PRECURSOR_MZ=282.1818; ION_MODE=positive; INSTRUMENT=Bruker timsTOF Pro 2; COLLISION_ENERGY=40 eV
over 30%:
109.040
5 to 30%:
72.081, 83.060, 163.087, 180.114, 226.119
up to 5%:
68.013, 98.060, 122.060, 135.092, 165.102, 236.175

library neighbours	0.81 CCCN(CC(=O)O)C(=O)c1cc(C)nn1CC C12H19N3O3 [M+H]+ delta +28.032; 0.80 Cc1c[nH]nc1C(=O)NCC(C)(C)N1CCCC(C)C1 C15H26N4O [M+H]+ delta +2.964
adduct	[M+H]+
neutral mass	281.1739
formula	C14H23N3O3
fragments	226.119 C10H16N3O3+; 180.114 C9H14N3O+; 109.040 C5H5N2O+; 83.060 C4H7N2+; 72.081 C4H10N+
diagnostic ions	72.081 = valine immonium
smiles	Cc1c(C(=O)NC(C(=O)O)C(C)C)cnn1CC(C)C
